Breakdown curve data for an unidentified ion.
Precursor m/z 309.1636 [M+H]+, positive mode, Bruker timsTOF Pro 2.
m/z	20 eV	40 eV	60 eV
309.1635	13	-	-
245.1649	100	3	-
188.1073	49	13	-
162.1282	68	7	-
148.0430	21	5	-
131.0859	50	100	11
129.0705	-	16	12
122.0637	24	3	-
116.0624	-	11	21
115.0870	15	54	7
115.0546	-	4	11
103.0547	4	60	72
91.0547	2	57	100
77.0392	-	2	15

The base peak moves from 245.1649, C15H21N2O+, at the lowest energy to 91.0547, C7H7+, at the highest.
formula: C16H24N2O2S
smiles: CC(CS(C)=O)NC(=O)N(C)CC1(c2ccccc2)CC1
